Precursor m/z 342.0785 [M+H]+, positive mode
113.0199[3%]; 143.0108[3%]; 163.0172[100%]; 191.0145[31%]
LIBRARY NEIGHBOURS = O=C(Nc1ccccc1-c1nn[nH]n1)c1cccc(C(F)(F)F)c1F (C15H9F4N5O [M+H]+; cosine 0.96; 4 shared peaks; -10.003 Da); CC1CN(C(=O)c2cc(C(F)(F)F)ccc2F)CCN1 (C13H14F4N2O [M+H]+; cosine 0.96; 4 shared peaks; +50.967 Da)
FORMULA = C13H15F4NO3S
PRECURSOR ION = C13H16F4NO3S+
GROUPS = amide; sulfone; benzene ring; trifluoromethyl; aryl fluoride
SMILES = CCN(CCS(C)(=O)=O)C(=O)c1ccc(F)c(C(F)(F)F)c1
NAME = N-ethyl-4-fluoro-N-(2-methanesulfonylethyl)-3-(trifluoromethyl)benzamide
INSTRUMENT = Bruker timsTOF Pro 2
COLLISION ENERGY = 60 eV
CCS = 166.4
